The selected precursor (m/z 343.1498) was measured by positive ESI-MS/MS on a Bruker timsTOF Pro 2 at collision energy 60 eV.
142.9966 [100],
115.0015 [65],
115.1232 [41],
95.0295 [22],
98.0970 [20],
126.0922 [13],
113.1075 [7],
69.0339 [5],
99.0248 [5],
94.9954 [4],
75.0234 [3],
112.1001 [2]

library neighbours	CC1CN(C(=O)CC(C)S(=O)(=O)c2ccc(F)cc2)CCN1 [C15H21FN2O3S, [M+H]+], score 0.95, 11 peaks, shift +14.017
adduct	[M+H]+
formula	C16H23FN2O3S
precursor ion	C16H24FN2O3S+
fragments	142.9966 C6H4FOS+; 115.1232 C6H15N2+; 115.0015 C5H4FS+
rdbe	6
smiles	CC1CN(C(=O)CC(C)S(=O)(=O)c2ccc(F)cc2)CC(C)N1
name	1-(3,5-dimethylpiperazin-1-yl)-3-(4-fluorobenzenesulfonyl)butan-1-one
